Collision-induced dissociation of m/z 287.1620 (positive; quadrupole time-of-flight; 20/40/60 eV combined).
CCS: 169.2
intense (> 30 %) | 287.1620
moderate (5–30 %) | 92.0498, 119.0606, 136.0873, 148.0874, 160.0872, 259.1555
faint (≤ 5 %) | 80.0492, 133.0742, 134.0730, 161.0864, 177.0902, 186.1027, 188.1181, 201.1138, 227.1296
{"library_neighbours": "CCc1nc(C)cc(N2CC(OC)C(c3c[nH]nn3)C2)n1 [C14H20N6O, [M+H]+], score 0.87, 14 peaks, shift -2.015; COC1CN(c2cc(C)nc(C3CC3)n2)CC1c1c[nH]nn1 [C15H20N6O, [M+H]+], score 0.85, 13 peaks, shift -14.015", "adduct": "[M+H]+", "candidate_formulas": "C14H18N6O (+1.8 ppm), C10H23FN2O6 (+2.5 ppm), C13H23ClN4O (-4.6 ppm); 20 CHNOPSFCl formulas within 10 ppm", "formula": "C14H18N6O", "fragments": "160.0872 C9H10N3+; 148.0874 C8H10N3+; 119.0606 C7H7N2+", "smiles": "COC1CN(c2ccnc(C3CC3)n2)CC1c1c[nH]nn1"}
